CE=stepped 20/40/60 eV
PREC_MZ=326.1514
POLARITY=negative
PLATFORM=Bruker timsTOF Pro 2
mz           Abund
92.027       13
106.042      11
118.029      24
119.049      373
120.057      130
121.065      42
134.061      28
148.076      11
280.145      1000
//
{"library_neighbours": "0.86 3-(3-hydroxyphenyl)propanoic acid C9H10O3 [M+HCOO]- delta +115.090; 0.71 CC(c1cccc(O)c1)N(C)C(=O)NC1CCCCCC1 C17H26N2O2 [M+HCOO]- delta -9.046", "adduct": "[M+HCOO]-", "formula": "C17H19N3O", "precursor_ion": "C18H20N3O3-", "fragments": "280.145 C17H18N3O-, 121.065 C8H9O-, 119.049 C8H7O-", "neutral_losses": "CH2O2 (formic acid from the adduct) to 280.145", "smiles": "CC(c1cccc(O)c1)N(C)Cc1cn2ccccc2n1"}
